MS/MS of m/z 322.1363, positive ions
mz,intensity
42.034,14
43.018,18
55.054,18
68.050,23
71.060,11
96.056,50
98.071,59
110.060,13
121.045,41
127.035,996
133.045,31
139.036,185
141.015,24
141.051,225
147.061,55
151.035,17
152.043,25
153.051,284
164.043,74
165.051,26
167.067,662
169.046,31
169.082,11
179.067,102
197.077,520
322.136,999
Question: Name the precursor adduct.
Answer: [M+H]+
Question: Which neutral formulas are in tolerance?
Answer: C16H17F2N3O2 (+0.4 ppm), C13H21ClF5N (+2.4 ppm), C13H24ClN3O2S (+3.9 ppm); 22 CHNOPSFCl formulas within 5 ppm
Question: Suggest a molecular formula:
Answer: C16H17F2N3O2
Question: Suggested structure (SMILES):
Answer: Cn1cc(NC(=O)C2(c3ccc(F)cc3F)CCOCC2)cn1
Question: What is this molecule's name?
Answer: 4-(2,4-difluorophenyl)-N-(1-methyl-1H-pyrazol-4-yl)oxane-4-carboxamide
Question: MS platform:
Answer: Orbitrap ID-X
Question: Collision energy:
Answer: stepped or merged NCE 20/45/60
